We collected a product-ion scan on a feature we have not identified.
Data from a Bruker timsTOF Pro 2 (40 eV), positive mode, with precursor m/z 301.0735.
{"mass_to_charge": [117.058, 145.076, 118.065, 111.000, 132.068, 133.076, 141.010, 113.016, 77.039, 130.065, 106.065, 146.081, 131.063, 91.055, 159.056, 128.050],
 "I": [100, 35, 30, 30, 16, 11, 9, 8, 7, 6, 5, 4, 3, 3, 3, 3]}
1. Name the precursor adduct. [M+H]+
2. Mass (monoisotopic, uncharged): 300.0666
3. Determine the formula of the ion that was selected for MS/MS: C16H14ClN2O2+
4. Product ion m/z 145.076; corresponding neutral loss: C7H5ClO2
5. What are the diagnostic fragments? 91.055 = benzyl/tropylium, 77.039 = phenyl
6. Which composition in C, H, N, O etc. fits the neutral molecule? C16H13ClN2O2
7. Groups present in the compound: amide, nitrile, benzene ring, aryl chloride
8. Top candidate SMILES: N#CCc1ccccc1NC(=O)COc1cccc(Cl)c1
